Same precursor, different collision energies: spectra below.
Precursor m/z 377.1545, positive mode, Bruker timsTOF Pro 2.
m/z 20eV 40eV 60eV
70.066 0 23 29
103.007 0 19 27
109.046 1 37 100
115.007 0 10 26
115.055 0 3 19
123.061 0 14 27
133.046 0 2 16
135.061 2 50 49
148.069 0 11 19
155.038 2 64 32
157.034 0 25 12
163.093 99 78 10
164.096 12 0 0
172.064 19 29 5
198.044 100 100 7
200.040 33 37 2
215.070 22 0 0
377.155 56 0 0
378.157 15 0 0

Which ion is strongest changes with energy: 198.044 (C8H9ClN3O+) at the low end, 109.046 (C7H6F+) at the high end.
ADDUCT	[M+H]+
FRAGMENTS	215.070 C8H12ClN4O+; 198.044 C8H9ClN3O+; 163.093 C11H12F+; 148.069 C10H9F+; 135.061 C9H8F+; 133.046 C9H6F+; 123.061 C8H8F+; 115.055 C9H7+
FORMULA	C19H22ClFN4O
SMILES	O=C(NCC1(Cc2ccc(F)cc2)CC1)N1CCC(n2cc(Cl)cn2)C1
